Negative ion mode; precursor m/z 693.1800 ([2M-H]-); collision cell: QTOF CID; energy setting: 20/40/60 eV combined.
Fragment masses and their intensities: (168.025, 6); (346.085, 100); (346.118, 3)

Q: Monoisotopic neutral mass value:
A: 347.0924
Q: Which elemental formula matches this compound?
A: C18H18ClNO4
Q: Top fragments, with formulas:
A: 346.085 C18H17ClNO4-
Q: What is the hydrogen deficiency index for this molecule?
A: 10
Q: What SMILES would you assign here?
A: COc1cccc(C(CC(=O)O)NC(=O)c2cccc(C)c2Cl)c1
Q: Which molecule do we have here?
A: 3-[(2-chloro-3-methylphenyl)formamido]-3-(3-methoxyphenyl)propanoic acid
